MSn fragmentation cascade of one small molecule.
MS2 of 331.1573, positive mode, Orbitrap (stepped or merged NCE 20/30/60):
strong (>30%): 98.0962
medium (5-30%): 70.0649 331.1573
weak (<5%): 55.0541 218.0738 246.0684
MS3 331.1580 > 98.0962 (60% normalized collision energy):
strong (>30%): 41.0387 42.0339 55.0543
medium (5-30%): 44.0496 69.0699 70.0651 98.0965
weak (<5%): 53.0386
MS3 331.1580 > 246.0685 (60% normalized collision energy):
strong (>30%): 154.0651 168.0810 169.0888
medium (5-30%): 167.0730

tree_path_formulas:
C19H24ClN2O+ -(C13H12ClNO)-> C6H12N+
C19H24ClN2O+ -(C5H11N)-> C14H13ClNO+
1. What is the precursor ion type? [M+H]+
2. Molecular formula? C19H23ClN2O
3. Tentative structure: Cc1cc(C(=O)CN2CCCCC2)c(C)n1-c1ccc(Cl)cc1
